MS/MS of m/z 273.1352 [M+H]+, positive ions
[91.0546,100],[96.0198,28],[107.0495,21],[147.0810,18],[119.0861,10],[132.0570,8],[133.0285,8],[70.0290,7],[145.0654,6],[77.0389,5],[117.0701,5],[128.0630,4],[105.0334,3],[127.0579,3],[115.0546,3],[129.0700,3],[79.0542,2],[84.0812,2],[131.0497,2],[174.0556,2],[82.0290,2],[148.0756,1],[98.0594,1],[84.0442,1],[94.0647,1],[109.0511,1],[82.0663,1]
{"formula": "C14H16N4O2", "fragments": "147.0810 C10H11O+; 145.0654 C10H9O+; 119.0861 C9H11+; 117.0701 C9H9+; 107.0495 C7H7O+; 96.0198 C3H2N3O+; 91.0546 C7H7+; 77.0389 C6H5+", "groups": "amide, benzene ring", "smiles": "[nH]1cc(C(=O)N(C)C(C)C2Cc3ccccc3O2)nn1", "instrument": "Bruker timsTOF Pro 2", "collision_energy": "40 eV", "ccs": "161.8"}
